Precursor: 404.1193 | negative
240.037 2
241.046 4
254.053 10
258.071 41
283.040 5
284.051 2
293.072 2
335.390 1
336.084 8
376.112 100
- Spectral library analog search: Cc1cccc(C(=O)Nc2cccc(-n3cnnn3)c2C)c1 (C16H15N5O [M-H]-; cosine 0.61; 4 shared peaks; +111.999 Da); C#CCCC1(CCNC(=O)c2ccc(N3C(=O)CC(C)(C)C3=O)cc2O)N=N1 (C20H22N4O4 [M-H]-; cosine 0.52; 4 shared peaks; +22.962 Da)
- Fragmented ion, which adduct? [M-H]-
- Which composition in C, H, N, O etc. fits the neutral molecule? C21H19N5O2S
- Assigned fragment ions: 376.112 C21H18N3O2S-; 336.084 C18H14N3O2S-; 283.040 C14H9N3O2S-; 258.071 C13H12N3OS-; 254.053 C12H8N5S-; 241.046 C13H9N2OS-
- Detected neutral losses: N2 (nitrogen) to 376.112
- Which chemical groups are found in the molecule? amide, benzene ring, thiazole, pyrimidine, alkyne
- Structure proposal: C#CCCC1(CCNC(=O)c2cnc3sc(Cc4ccccc4)cn3c2=O)N=N1
- Instrument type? Bruker timsTOF Pro 2
- CE: 20 eV
- CCS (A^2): 202.0
